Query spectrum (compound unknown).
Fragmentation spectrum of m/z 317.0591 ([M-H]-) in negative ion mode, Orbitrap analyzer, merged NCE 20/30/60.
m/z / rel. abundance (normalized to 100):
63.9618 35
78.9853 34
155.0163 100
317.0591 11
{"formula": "C15H14N2O4S", "smiles": "Cc1oc(NC(=O)CS(=O)(=O)c2ccccc2)c(C#N)c1C", "name": "N-(3-cyano-4,5-dimethyl-2-furyl)-2-(phenylsulfonyl)acetamide"}
